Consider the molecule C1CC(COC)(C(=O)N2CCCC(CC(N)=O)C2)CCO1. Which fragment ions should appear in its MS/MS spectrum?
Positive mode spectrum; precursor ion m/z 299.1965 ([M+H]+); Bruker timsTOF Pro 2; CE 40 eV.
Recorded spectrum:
{"MZ": [155.1187, 126.0924, 125.1082, 97.0651, 79.0545, 77.0388, 69.0699, 67.0544], "relInt": [5.9, 10.8, 17.0, 100.0, 12.4, 4.1, 6.9, 15.9], "label": ["C8H15N2O+", "C7H12NO+", "C7H13N2+", "C6H9O+", "C6H7+", "C6H5+", "C5H9+", "C5H7+"]}
